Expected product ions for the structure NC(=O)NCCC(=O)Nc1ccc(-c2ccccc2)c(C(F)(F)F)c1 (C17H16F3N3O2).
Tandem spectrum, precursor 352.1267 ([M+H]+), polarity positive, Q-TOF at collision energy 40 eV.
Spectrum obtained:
Big peaks [over 30%]: 236.069 238.084
Mid-size peaks [5 to 30%]: 70.029 73.040 98.024 115.051 169.089 198.072 262.083 264.061
Small peaks [up to 5%]: 72.045 218.078 274.084 317.090
